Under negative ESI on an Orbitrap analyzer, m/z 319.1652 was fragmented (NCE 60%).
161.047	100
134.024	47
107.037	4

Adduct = [M-H]-
Formula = C17H24N2O4
Rdbe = 7
Groups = carboxylic acid; amide; tertiary amine; benzene ring; piperidine
Smiles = CCOc1ccc(NC(=O)CC(C(=O)O)N2CCCCC2)cc1
